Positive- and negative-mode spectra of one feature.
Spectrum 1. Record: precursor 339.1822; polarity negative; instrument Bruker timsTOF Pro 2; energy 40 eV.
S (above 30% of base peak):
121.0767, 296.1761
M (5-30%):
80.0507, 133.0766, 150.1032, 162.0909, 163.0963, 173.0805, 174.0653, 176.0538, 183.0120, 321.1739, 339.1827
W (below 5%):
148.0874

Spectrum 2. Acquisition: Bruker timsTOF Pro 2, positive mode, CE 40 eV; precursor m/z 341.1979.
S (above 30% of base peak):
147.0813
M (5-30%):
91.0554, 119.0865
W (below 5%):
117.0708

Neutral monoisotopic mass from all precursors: 340.1895 from 339.1822 as [M-H]-; 340.1906 from 341.1979 as [M+H]+.
1. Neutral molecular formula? C19H24N4O2
2. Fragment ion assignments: from the [M-H]- precursor, 296.1761 C18H22N3O-, 150.1032 C8H12N3-, 133.0766 C8H9N2-, 121.0767 C7H9N2-, 80.0507 C5H6N-
3. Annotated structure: C1CCN(C(=O)c2ccc(CCC)cc2)CC1c1cc(C(N)=O)[nH]n1
